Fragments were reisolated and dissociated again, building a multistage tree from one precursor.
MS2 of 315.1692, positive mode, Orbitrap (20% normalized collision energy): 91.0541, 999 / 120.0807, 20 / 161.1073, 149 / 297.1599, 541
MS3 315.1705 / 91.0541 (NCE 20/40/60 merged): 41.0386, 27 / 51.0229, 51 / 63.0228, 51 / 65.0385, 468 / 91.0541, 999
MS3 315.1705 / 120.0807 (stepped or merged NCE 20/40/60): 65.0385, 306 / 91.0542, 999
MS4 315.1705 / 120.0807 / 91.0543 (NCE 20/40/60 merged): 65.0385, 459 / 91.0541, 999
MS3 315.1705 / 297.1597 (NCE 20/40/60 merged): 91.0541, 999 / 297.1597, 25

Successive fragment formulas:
C18H23N2O3+, minus C11H16N2O3 gives C7H7+
C18H23N2O3+, minus C10H13NO3 gives C8H10N+, minus CH3N gives C7H7+
C18H23N2O3+, minus H2O gives C18H21N2O2+
1. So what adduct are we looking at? [M+H]+
2. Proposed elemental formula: C18H22N2O3
3. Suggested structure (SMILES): N#CCCN(Cc1ccccc1)C(=O)C1CCCCC1C(=O)O
